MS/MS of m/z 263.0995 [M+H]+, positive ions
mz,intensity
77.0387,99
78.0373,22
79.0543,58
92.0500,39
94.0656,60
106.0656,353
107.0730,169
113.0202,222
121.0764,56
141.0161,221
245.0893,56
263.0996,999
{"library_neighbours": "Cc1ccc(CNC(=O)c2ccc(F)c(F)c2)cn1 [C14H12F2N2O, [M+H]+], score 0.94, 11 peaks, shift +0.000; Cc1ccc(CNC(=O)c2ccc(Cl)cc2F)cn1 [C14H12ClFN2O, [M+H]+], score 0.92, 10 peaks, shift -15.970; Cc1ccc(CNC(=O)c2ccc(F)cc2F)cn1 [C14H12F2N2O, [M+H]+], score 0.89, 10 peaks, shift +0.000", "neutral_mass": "262.0918", "formula": "C14H12F2N2O", "diagnostic_ions": "77.0387 = phenyl", "groups": "amide, benzene ring, pyridine, aryl fluoride", "name": "3,5-difluoro-N-[(6-methylpyridin-3-yl)methyl]benzamide", "smiles": "Fc1cc(F)cc(C(=O)NCc2ccc(C)nc2)c1", "instrument": "Bruker timsTOF Pro 2", "collision_energy": "stepped 20/40/60 eV", "ccs": "162.9"}
